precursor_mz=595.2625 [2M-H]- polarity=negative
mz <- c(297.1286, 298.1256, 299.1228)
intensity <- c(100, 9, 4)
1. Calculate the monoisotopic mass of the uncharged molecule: 298.1351
2. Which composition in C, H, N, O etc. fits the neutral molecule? C14H22N2O3S
3. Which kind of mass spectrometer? Bruker timsTOF Pro 2
4. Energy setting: 20 eV
5. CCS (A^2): 240.8
